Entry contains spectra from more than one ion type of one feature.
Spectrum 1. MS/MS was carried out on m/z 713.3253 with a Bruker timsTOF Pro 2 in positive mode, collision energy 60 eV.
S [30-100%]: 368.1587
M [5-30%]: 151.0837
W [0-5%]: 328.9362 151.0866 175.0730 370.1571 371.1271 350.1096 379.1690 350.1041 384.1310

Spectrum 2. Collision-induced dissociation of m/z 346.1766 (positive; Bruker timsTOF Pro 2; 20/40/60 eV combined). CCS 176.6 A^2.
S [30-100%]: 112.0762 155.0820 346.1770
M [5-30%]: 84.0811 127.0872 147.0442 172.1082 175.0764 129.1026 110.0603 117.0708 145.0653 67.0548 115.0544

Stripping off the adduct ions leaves 345.1680 from 713.3253 as [2M+Na]+, 345.1693 from 346.1766 as [M+H]+.
1. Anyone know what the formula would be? C18H23N3O4
2. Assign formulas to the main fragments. from the [M+H]+ precursor, 155.0820 C7H11N2O2+, 147.0442 C9H7O2+, 127.0872 C6H11N2O+, 112.0762 C6H10NO+, 84.0811 C5H10N+
3. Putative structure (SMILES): NC(=O)C1CCN(C(=O)NCC2(c3ccc4c(c3)OCO4)CC2)CC1
